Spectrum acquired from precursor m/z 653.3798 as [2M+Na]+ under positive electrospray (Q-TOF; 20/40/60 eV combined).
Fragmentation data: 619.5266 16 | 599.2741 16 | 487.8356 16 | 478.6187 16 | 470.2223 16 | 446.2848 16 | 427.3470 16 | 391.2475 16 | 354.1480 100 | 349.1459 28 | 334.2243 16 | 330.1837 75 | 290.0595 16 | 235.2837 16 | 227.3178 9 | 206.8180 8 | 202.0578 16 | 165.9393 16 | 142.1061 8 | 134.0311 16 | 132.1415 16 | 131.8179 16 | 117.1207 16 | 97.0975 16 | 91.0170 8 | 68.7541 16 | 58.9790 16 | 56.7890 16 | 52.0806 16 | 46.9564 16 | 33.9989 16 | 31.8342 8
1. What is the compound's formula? C18H25N3O2
2. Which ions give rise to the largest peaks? 91.0170 C6H3O+
3. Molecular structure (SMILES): O=C(CN1CCc2c(C)cccc21)N1CCCC(NC(C)=O)C1
